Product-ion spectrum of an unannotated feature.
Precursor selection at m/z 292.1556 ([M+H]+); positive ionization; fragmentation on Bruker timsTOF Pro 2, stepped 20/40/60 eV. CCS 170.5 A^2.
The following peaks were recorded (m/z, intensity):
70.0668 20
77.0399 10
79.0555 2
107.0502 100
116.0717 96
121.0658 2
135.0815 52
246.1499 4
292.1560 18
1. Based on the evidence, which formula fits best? C16H21NO4
2. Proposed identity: (2R)-1-[3-(4-ethoxyphenyl)propanoyl]pyrrolidine-2-carboxylic acid
3. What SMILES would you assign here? CCOc1ccc(CCC(=O)N2CCCC2C(=O)O)cc1
